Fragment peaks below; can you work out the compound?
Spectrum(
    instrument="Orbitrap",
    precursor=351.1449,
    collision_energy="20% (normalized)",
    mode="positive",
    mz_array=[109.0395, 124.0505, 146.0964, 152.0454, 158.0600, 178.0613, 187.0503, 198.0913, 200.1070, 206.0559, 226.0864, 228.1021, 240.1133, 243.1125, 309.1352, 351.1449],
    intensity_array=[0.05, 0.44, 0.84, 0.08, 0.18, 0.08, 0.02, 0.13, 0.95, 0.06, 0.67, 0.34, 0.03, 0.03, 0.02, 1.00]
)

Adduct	[M+H]+
Neutral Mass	350.1379
Formula	C19H18N4O3
Rdbe	13
Groups	lactam, benzene ring
Smiles	Cc1nc(-c2noc(C3CC(=O)N(c4ccc5c(c4)CCC5)C3)n2)co1
